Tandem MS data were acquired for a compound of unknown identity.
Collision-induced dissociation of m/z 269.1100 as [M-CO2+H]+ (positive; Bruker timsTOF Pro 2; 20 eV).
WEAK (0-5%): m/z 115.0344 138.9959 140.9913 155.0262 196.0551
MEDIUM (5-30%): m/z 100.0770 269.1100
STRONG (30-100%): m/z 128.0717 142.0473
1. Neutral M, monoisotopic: 312.0922
2. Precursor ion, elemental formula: C13H15F2N2O2+
3. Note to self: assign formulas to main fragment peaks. 142.0473 C7H6F2N+; 128.0717 C6H10NO2+; 100.0770 C5H10NO+
4. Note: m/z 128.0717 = C6H10NO2+
5. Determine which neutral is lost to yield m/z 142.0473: C6H9NO2
6. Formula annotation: C14H14F2N2O4
7. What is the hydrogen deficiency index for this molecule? 8
8. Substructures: carboxylic acid, amide, lactam, benzene ring, aryl fluoride
9. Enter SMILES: CC(NC(=O)C1CC(=O)N(c2ccc(F)cc2F)C1)C(=O)O
10. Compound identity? (2S)-2-{[1-(2,4-difluorophenyl)-5-oxopyrrolidin-3-yl]formamido}propanoic acid
